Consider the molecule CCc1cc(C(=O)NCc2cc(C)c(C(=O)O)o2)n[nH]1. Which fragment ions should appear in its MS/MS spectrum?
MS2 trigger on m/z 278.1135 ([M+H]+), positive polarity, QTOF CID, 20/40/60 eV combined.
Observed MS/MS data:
Major [30-100%]	139.0394
Moderate [5-30%]	260.1036 123.0555 111.0443 93.0335
Minor [0-5%]	152.0813 83.0494
